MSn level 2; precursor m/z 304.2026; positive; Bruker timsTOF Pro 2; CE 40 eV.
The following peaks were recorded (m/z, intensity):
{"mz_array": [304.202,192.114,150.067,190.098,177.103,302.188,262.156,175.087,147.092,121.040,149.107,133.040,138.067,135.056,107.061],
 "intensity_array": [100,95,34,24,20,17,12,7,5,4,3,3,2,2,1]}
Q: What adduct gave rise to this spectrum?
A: [M+H]+
Q: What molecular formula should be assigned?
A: C17H25N3O2
Q: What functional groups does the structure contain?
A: amide; alcohol; aniline nitrogen; pyridine; pyrrolidine
Q: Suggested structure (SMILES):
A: C1CC(CO)CCC1NC(=O)c1ccc(N2CCCC2)nc1
